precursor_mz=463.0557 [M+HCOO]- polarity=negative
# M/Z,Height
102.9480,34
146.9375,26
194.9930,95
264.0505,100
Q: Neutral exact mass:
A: 418.0575
Q: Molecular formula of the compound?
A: C17H15Cl2F3N4O
Q: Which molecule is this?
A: 4-[3-CHLORO-5-(TRIFLUOROMETHYL)PYRIDIN-2-YL]-N-(3-CHLOROPHENYL)PIPERAZINE-1-CARBOXAMIDE
Q: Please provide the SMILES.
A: O=C(Nc1cccc(Cl)c1)N1CCN(c2ncc(C(F)(F)F)cc2Cl)CC1
Q: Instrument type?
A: Orbitrap ID-X
Q: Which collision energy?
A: NCE 60
